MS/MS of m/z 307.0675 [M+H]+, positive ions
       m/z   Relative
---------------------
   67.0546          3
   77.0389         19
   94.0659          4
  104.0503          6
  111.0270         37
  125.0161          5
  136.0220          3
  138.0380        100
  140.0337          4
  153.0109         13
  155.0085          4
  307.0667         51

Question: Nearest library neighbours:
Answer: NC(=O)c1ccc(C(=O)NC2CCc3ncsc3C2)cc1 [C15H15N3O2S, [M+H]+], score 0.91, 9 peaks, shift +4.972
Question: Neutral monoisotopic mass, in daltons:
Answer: 306.0594
Question: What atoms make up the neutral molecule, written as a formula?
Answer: C15H15ClN2OS
Question: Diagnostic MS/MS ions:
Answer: 77.0389 = phenyl
Question: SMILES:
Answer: C1c2scnc2CCC1NC(=O)c1cc(C)cc(Cl)c1
Question: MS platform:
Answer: Bruker timsTOF Pro 2
Question: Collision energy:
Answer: 20/40/60 eV combined
Question: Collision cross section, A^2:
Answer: 177.6
